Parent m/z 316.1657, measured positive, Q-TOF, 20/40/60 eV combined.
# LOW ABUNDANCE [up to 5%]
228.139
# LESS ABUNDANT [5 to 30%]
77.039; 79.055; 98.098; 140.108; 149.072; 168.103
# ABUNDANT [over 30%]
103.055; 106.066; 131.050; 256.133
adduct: [M+H-NH3]+
neutral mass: 332.1848
precursor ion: C17H22N3O3+
formula: C17H24N4O3
smiles: c1ccccc1C(CC(=O)N(CC(N)=O)C1CCCC1)NC(N)=O
name: 3-(carbamoylamino)-N-(carbamoylmethyl)-N-cyclopentyl-3-phenylpropanamide
